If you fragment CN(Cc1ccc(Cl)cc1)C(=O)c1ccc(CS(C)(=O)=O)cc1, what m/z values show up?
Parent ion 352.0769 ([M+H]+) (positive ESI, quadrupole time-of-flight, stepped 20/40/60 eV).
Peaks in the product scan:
S, 30-100%: [352.077 [C17H19ClNO3S+],125.016 [C7H6Cl+]]
M, 5-30%: [273.092,89.039 [C7H5+]]
W, 0-5%: [272.084 [C16H15ClNO+],197.027 [C9H9O3S+],148.076 [C9H10NO+],120.082 [C8H10N+],99.000,90.046 [C7H6+]]
